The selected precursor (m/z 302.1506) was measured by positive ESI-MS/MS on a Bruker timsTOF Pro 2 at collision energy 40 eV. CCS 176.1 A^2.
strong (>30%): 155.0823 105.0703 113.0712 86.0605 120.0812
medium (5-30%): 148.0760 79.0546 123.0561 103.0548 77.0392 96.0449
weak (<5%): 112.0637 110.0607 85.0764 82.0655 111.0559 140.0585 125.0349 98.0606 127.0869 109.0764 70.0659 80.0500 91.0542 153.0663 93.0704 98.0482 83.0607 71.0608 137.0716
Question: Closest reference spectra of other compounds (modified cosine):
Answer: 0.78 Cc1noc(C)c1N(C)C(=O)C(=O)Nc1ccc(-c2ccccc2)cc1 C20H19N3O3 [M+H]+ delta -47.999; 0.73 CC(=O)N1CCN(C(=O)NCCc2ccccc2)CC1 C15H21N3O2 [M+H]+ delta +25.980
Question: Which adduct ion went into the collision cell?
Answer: [M+H]+
Question: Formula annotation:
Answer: C16H19N3O3
Question: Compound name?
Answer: N-(3,5-dimethyl-1,2-oxazol-4-yl)-N'-(2,5-dimethylphenyl)-N-methylethanediamide
Question: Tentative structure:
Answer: Cc1ccc(C)c(NC(=O)C(=O)N(C)c2c(C)noc2C)c1
